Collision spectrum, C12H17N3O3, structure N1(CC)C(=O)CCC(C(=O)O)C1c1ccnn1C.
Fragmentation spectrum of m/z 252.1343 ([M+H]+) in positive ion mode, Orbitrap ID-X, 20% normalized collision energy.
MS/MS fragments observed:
189.0661;100.0 [C10H9N2O2+],
252.1345;78.2 [C12H18N3O3+],
234.1240;43.8 [C12H16N3O2+],
208.1447;20.3 [C11H18N3O+],
163.0868;14.4 [C9H11N2O+],
147.0555;12.6 [C8H7N2O+],
83.0604;11.2 [C4H7N2+],
207.0768;5.4 [C10H11N2O3+],
161.0712;4.5 [C9H9N2O+],
46.0652;3.4 [C2H8N+],
121.0762;3.1 [C7H9N2+],
170.0815;2.1 [C8H12NO3+]
